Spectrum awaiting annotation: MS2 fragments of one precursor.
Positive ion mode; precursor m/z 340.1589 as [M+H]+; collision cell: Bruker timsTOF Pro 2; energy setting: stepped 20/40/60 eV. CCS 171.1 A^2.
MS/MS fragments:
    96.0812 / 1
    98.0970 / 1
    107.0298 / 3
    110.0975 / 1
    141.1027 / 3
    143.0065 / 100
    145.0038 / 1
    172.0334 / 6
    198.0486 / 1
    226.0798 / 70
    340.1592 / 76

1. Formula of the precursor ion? C17H24ClFN3O+
2. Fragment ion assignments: 226.0798 C12H14ClFN+; 172.0334 C8H8ClFN+; 143.0065 C7H5ClF+
3. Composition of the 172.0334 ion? C8H8ClFN+
4. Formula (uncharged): C17H23ClFN3O
5. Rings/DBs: 7
6. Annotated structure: NC(=O)C1CCCN1C1CCN(Cc2cc(F)ccc2Cl)CC1
7. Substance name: 1-{1-[(2-chloro-5-fluorophenyl)methyl]piperidin-4-yl}pyrrolidine-2-carboxamide
